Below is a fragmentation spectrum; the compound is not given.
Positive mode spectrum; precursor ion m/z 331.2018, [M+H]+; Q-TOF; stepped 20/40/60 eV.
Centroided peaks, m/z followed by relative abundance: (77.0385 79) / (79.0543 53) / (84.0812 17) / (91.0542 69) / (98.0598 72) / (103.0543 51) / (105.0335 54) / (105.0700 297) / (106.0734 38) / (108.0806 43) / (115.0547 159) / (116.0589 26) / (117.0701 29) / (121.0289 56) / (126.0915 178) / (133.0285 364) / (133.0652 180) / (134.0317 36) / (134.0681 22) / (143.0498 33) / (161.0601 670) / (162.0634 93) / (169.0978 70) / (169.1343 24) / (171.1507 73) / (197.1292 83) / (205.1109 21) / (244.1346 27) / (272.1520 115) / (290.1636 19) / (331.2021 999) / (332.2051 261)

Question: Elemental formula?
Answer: C19H26N2O3
Question: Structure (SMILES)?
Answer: C=CCOc1ccccc1C(=O)N1CCC(N2CCC(O)C2)CC1
